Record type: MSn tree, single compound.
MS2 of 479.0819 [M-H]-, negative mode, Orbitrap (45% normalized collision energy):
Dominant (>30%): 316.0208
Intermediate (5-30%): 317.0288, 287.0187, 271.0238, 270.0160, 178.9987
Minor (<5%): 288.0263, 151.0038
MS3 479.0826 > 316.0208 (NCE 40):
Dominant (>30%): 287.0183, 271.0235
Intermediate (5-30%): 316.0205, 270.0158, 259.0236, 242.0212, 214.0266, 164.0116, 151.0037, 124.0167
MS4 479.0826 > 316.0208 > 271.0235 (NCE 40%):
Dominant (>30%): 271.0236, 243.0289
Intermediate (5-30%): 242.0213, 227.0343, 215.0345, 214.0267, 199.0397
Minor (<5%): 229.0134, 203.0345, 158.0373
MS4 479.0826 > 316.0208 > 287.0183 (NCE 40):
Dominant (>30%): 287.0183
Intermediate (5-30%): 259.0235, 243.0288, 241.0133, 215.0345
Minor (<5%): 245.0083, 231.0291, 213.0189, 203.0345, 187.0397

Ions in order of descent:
C21H19O13- -(C6H11O5)-> C15H8O8- -(CHO2)-> C14H7O6-
C21H19O13- -(C6H11O5)-> C15H8O8- -(CHO)-> C14H7O7-
Formula	C21H20O13
Smiles	Oc1cc(-c2oc3cc(O)cc(O)c3c(=O)c2OC2OC(CO)C(O)C(O)C2O)cc(O)c1O
Name	myricetin-3-O-hexoside
Reported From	Betula pubescens, Betula pendula, Vitis vinifera, Trifolium repens, among others
